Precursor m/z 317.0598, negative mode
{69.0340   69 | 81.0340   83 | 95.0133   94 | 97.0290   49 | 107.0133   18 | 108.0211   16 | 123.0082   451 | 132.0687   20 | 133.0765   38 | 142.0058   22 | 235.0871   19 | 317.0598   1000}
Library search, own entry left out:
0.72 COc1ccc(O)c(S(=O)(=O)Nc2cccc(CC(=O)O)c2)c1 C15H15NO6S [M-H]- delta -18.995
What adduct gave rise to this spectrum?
[M-H]-
Monoisotopic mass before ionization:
318.0674
Candidate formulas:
C15H14N2O4S (-1.1 ppm), C15H12ClFN4O (-4.1 ppm), C14H17F2O2PS (+5.0 ppm), C7H13ClF2N6O4 (+5.0 ppm); 41 CHNOPSFCl formulas within 5 ppm
State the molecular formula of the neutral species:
C15H14N2O4S
Annotate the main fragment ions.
133.0765 C8H9N2-, 81.0340 C5H5O-
What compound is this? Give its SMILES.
O=S(=O)(Nc1cnc2c(c1)CCC2)c1cccc2c1OCO2
MS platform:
Orbitrap ID-X
Which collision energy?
stepped or merged NCE 20/45/60
